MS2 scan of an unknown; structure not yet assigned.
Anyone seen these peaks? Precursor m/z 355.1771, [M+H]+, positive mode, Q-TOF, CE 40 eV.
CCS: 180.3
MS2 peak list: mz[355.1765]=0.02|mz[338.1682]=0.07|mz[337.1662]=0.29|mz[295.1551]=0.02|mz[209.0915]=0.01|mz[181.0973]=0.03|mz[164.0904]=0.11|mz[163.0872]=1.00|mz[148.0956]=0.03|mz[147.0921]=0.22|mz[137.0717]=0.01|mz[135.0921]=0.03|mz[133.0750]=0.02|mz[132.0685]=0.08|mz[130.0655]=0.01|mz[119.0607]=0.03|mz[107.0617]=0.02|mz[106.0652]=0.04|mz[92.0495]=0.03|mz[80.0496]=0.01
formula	C19H22N4O3
smiles	c1(N2CCOCC2)ccnc(C(=O)Nc2ccc(NC(C)=O)c(C)c2)c1
